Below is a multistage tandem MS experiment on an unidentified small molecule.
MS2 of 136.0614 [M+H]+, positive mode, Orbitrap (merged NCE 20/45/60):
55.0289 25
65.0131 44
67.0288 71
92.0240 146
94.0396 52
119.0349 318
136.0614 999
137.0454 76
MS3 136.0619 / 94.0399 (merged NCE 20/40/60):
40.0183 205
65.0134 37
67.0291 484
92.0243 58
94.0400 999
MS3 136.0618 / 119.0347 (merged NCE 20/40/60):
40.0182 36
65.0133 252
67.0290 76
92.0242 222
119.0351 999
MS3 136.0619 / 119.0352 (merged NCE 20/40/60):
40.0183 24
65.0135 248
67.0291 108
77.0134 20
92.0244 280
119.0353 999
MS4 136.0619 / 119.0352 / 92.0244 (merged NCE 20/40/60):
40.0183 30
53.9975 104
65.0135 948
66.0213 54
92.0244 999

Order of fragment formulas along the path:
C5H6N5+, minus CH2N2 gives C4H4N3+
C5H6N5+, minus H3N gives C5H3N4+, minus CHN gives C4H2N3+
Q: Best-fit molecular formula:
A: C5H5N5
Q: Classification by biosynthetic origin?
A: Alkaloids / Pseudoalkaloids
Q: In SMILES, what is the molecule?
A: Nc1ncnc2nc[nH]c12
Q: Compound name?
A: adenine
Q: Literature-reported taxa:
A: Homo sapiens, Escherichia coli, Caenorhabditis elegans and others
